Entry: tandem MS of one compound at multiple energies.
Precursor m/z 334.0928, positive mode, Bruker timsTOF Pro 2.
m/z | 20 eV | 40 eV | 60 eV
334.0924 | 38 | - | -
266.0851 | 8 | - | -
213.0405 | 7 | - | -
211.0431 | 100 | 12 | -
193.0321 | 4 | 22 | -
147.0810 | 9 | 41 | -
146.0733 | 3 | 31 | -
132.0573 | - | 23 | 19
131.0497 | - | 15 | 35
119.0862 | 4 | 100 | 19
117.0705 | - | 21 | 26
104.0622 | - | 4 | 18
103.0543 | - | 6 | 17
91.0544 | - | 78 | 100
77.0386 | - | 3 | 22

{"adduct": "[M+H]+", "fragments": "193.0321 C10H9O2S+; 147.0810 C10H11O+; 132.0573 C9H8O+; 104.0622 C8H8+; 103.0543 C8H7+; 91.0544 C7H7+; 77.0386 C6H5+", "formula": "C14H17F2NO4S", "smiles": "CC1(C)Cc2cccc(S(=O)(=O)N3CC(OC(F)F)C3)c2O1"}
